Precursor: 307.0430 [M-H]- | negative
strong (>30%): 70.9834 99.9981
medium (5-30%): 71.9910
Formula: C13H13ClN4OS. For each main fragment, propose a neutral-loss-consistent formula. 99.9981 C2H2N3S-. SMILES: O=C(Nc1cnns1)NC1(c2ccc(Cl)cc2)CCC1. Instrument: Bruker timsTOF Pro 2. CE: 40 eV. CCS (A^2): 170.7.
